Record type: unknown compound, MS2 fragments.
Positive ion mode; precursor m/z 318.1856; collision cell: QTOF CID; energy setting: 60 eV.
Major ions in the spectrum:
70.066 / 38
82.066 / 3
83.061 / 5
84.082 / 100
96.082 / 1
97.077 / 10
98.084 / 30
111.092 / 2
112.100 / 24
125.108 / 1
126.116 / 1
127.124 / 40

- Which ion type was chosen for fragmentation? [M+H]+
- Monoisotopic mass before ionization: 317.1773
- Write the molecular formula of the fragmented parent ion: C14H28N3O3S+
- Which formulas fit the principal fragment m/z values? 127.124 C7H15N2+; 112.100 C6H12N2+; 98.084 C5H10N2+; 84.082 C5H10N+; 70.066 C4H8N+
- Looking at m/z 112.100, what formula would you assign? C6H12N2+
- Which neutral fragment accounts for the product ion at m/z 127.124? C7H13NO3S
- Which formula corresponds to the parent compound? C14H27N3O3S
- Number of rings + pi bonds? 3
- Structural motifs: amide, tertiary amine, piperazine
- Suggested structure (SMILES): CC(C(=O)NCC1CCCCS1(=O)=O)N1CCN(C)CC1
